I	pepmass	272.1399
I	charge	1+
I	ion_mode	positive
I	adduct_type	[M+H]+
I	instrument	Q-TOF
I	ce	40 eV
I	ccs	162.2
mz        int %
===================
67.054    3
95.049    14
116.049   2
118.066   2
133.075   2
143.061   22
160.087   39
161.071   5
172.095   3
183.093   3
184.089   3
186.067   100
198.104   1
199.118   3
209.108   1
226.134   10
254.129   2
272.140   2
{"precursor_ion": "C15H18N3O2+", "neutral_losses": "CH2O2 (formic acid (or H2O + CO)) to 226.134", "formula": "C15H17N3O2", "rdbe": "9", "name": "rac-(1R,2S)-2-[(6-methylquinazolin-4-yl)amino]cyclopentane-1-carboxylic acid", "smiles": "Cc1ccc2ncnc(NC3CCCC3C(=O)O)c2c1"}
